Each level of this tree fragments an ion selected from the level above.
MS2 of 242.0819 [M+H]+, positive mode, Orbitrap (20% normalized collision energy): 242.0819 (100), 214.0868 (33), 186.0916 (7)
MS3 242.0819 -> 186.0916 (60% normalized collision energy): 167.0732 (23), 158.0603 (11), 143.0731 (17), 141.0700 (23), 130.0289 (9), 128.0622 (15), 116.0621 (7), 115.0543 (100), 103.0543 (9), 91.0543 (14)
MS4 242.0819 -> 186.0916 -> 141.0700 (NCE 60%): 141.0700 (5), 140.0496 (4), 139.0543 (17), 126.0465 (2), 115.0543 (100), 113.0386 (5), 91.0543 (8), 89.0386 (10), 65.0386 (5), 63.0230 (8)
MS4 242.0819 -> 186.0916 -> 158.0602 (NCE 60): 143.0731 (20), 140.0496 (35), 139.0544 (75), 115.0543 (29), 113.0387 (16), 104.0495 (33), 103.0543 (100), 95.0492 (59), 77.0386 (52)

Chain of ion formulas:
C14H12NO3+ -(C2O2)-> C12H12NO+ -(CH3NO)-> C11H9+
C14H12NO3+ -(C2O2)-> C12H12NO+ -(C2H4)-> C10H8NO+
Q: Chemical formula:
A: C14H11NO3
Q: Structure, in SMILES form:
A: CC1(C)C(=O)NC2=C1C(=O)C(=O)c1ccccc12
